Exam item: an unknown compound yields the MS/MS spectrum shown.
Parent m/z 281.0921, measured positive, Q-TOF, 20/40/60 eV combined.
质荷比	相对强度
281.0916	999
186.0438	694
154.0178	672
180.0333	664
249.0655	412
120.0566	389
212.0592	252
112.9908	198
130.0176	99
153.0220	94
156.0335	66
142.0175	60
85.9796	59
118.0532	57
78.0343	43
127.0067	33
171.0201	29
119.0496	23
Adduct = [M+H]+
Precursor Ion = C11H14ClN6O+
Neutral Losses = CH4O (methanol) to 249.0655
Formula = C11H13ClN6O
Rdbe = 8
Smiles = n1cc(Cl)cnc1N1CC(OC)CC1c1ncn[nH]1
Name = 5-chloro-2-[(2S,4R)-4-methoxy-2-(1H-1,2,4-triazol-5-yl)pyrrolidin-1-yl]pyrimidine
